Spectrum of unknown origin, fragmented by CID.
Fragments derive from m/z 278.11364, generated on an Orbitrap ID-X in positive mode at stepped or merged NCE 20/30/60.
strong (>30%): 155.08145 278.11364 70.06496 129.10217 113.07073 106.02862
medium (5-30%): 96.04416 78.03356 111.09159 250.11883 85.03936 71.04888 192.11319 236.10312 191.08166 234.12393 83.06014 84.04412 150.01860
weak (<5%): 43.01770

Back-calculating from [M+H]+, 278.11364 - 1.0073 yields a neutral mass of 277.1064 Da.
A 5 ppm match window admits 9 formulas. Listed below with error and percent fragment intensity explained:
C13H15N3O4 +0.4 ppm, 100%
C8H16ClN7O2 +3.5 ppm, 87%
C10H16FN3O5 -3.7 ppm, 77%
Going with C13H15N3O4 here - most fragments fit it, +0.4 ppm off, RDBE 8.
Fragment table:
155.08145 C7H11N2O2+, loss of C6H5NO2
129.10217 C6H13N2O+, loss of C7H3NO3
113.07073 C5H9N2O+, loss of C8H7NO3
106.02862 C6H4NO+, loss of C7H12N2O3
70.06496 C4H8N+, loss of C9H8N2O4; pyrrolinium (proline/pyrrolidine immonium)
Which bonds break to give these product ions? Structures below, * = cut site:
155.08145 *C(=O)N1CCC(NC(C)=O)C1
129.10217 *N1CCC(NC(C)=O)C1
70.06496 *C1CCN(*)C1
The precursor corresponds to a C13H15N3O4 species with structure CC(=O)NC1CCN(C(=O)c2ccc(C(=O)O)nc2)C1.
Exact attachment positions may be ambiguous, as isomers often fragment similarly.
